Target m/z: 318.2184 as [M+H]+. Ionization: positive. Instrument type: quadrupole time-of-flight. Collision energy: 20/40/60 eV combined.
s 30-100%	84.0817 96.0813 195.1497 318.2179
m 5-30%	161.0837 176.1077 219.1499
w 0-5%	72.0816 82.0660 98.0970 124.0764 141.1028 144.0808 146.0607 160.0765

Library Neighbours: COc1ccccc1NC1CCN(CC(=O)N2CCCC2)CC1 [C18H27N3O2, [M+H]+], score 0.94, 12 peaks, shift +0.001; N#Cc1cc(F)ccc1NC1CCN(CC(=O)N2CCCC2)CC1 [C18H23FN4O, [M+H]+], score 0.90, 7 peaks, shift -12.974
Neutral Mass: 317.2103
Candidate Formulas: C18H27N3O2 (+2.5 ppm), C8H25F2N9O2 (+3.8 ppm), C13H27F4N3O (+6.6 ppm), C15H31N3O2S (-8.1 ppm), C13H25F2N7 (-8.9 ppm); 12 CHNOPSFCl formulas within 10 ppm
Formula: C18H27N3O2
Diagnostic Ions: 84.0817 = tetrahydropyridinium (piperidine type)
Smiles: COc1ccccc1NC1CCN(CC(=O)N(C)C2CC2)CC1
Name: N-cyclopropyl-2-{4-[(2-methoxyphenyl)amino]piperidin-1-yl}-N-methylacetamide
